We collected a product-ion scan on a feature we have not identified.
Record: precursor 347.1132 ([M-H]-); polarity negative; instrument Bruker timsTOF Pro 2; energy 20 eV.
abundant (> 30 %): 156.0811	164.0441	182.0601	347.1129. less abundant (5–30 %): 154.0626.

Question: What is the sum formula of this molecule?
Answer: C17H15F3N4O
Question: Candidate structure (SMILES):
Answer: O=C(NCc1ccc2ccccc2c1)Nc1cnn(CC(F)(F)F)c1
